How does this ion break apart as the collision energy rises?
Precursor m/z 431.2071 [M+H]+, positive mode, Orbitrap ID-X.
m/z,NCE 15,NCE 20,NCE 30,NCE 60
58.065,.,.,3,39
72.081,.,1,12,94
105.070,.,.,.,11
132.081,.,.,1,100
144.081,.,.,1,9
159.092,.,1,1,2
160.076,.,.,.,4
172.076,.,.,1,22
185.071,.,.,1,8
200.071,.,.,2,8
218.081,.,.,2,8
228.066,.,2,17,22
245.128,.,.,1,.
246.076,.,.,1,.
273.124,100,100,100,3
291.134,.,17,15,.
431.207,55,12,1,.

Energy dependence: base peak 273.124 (C15H17N2O3+) at low CE -> 132.081 (C9H10N+) at high CE.
Q: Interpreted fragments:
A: 273.124 C15H17N2O3+, 228.066 C13H10NO3+, 172.076 C11H10NO+, 132.081 C9H10N+, 105.070 C8H9+, 72.081 C4H10N+, 58.065 C3H8N+
Q: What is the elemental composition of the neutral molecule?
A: C25H26N4O3
Q: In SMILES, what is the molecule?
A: C(O)(=C1C(=O)C(=O)N(CCN(C)C)C1c1ccccc1)c1cnn(-c2ccccc2)c1C
